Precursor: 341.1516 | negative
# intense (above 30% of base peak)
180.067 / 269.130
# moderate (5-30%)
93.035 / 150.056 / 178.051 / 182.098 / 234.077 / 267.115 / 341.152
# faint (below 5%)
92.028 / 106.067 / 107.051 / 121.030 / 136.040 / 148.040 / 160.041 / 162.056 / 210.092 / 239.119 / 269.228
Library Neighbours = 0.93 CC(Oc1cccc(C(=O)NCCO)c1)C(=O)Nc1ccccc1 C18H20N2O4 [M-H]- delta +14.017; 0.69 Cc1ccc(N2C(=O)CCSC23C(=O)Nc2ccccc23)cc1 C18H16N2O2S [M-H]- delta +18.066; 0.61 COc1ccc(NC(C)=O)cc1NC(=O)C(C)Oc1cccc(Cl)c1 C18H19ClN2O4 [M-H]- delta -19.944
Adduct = [M-H]-
Candidate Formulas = C12H22N8O2S (+0.7 ppm), C16H29ClF2OS (-2.0 ppm), C19H22N2O4 (+2.7 ppm), C10H21F3N8S (+7.8 ppm); 57 CHNOPSFCl formulas within 10 ppm
Formula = C19H22N2O4
Fragments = 269.130 C16H17N2O2-; 267.115 C16H15N2O2-; 234.077 C12H12NO4-; 180.067 C9H10NO3-; 178.051 C9H8NO3-; 160.041 C9H6NO2-; 150.056 C8H8NO2-; 93.035 C6H5O-
Smiles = C(CO)NC(=O)c1cccc(OC(C)C(=O)Nc2cccc(C)c2)c1
Instrument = Bruker timsTOF Pro 2
Collision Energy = 20/40/60 eV combined
Ccs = 179.9
